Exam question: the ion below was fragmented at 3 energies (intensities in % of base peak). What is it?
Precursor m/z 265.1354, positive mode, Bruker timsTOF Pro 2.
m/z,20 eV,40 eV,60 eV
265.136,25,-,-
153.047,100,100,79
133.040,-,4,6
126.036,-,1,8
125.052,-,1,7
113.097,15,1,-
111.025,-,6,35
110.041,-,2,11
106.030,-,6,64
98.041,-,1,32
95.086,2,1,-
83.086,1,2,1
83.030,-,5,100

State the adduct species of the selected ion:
[M+H]+
Neutral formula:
C14H17FN2O2
Structure, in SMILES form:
CCCC1(Nc2nc3c(F)cccc3o2)CCOC1
